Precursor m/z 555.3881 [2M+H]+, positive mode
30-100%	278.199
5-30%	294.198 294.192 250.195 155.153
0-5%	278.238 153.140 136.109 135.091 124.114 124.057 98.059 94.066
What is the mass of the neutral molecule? 277.1903
Neutral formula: C14H23N5O
PRECURSOR_FORMULA: C28H47N10O2+
Assigned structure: CN1CCCC2CN(C(=O)Cc3cnnn3C)CCC21
Which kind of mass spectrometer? Bruker timsTOF Pro 2
Energy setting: stepped 20/40/60 eV
Collision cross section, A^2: 247.5
